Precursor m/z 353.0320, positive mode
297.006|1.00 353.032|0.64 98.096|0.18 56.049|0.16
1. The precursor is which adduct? [M+H]+
2. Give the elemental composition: C15H17BrN2OS
3. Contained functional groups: amide; benzene ring; thiazole; aryl bromide
4. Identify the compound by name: N-[4-(3-bromophenyl)-1,3-thiazol-2-yl]-N-propylpropanamide
5. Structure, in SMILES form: CCCN(C(=O)CC)c1nc(-c2cccc(Br)c2)cs1
6. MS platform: Orbitrap ID-X
7. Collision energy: 20% (normalized)
